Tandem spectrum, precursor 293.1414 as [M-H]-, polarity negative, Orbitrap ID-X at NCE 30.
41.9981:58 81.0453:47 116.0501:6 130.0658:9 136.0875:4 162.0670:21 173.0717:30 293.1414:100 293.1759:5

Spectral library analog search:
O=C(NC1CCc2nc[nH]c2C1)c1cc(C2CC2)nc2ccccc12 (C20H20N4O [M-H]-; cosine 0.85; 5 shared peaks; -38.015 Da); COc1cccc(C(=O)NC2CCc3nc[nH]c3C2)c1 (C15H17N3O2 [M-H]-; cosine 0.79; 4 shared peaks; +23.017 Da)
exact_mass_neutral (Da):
294.1481
Which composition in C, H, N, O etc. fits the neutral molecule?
C17H18N4O
Interpreted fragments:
173.0717 C10H9N2O-; 162.0670 C8H8N3O-; 136.0875 C7H10N3-; 130.0658 C9H8N-; 116.0501 C8H6N-; 81.0453 C4H5N2-; 41.9981 CNO-
Diagnostic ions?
41.9981 = cyanate
rdbe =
11
Substructures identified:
amide; benzene ring; indole; imidazole
Which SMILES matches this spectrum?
O=C(Cn1ccc2ccccc21)NC1CCn2ccnc2C1
